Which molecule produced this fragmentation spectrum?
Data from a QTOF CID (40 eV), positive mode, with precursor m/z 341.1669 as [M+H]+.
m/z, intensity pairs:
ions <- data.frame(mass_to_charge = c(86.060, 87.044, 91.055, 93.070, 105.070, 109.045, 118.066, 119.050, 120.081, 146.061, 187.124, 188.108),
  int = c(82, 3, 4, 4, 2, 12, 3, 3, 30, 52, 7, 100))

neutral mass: 340.1587
precursor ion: C20H22FN2O2+
fragments: 120.081 C8H10N+; 109.045 C7H6F+; 86.060 C4H8NO+
diagnostic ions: 109.045 = fluorobenzyl; 91.055 = benzyl/tropylium
formula: C20H21FN2O2
rdbe: 11
groups: amide, benzene ring, aryl fluoride
smiles: O=C(Cc1cccc(F)c1)NCCCC(=O)N1Cc2ccccc2C1
